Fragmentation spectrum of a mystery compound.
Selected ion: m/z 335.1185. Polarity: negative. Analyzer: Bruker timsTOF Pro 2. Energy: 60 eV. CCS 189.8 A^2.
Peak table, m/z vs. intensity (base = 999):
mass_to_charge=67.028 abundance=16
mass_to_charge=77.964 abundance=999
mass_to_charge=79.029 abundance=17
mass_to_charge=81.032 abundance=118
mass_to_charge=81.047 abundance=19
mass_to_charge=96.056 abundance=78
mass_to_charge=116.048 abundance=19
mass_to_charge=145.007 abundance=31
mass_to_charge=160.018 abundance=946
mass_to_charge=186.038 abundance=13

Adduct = [M-H]-
Formula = C15H20N4O3S
Smiles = COc1ccccc1N1CCC(NS(=O)(=O)c2ccnn2C)C1
